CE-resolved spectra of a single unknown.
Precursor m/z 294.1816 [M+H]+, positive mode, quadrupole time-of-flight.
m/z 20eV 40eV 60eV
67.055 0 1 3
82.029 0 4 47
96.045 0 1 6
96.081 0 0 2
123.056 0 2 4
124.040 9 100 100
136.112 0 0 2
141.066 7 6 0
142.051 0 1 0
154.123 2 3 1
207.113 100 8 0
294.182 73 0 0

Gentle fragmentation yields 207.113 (C11H15N2O2+) as the main ion, while stronger fragmentation makes 124.040 (C6H6NO2+) the main ion.
1. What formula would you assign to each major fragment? 207.113 C11H15N2O2+; 124.040 C6H6NO2+; 82.029 C4H4NO+
2. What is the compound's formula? C15H23N3O3
3. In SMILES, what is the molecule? Cc1nc(C(=O)NC2CCCC2N2CCC(O)C2)c(C)o1
